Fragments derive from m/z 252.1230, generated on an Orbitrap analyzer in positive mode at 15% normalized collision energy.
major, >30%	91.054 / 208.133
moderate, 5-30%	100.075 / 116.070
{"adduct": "[M+H]+", "formula": "C13H17NO4", "groups": "alcohol, carbamate, benzene ring, pyrrolidine", "smiles": "C1(CO)CC(O)CN1C(=O)OCc1ccccc1"}
